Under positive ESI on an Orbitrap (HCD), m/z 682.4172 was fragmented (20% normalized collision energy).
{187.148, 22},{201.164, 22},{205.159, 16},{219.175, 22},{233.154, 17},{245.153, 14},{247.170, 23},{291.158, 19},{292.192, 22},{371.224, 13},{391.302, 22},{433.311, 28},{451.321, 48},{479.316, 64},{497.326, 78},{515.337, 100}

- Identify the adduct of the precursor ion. [M+NH4]+
- Best-fit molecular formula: C36H56O11
- Peak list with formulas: 515.337 C31H47O6+; 497.326 C31H45O5+; 479.316 C31H43O4+
- Chemotaxonomic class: Prenol lipids / Triterpenoids
- Suggested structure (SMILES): COC(=O)C1(C)CCC2(C(=O)O)CCC3(C)C(=CCC4C5(C)CC(O)C(OC6OCC(O)C(O)C6O)C(C)(CO)C5CCC43C)C2C1
- Which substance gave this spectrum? Esculentoside B
- Main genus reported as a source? Phytolacca
